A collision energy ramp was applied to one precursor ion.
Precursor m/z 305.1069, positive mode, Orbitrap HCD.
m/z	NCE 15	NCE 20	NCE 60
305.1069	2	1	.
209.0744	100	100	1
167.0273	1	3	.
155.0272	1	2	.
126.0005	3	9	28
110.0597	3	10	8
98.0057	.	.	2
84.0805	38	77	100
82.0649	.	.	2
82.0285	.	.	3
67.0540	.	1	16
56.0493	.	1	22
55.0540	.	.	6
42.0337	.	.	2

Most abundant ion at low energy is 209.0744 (C10H13N2OS+); at high energy it is 84.0805 (C5H10N+).
1. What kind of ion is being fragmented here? [M+H]+
2. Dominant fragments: 209.0744 C10H13N2OS+, 126.0005 C5H4NOS+, 84.0805 C5H10N+, 67.0540 C5H7+, 56.0493 C3H6N+
3. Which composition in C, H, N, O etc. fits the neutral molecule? C14H16N4O2S
4. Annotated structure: O=C(Nc1cccs1)N1CCCC(Oc2cccnn2)C1
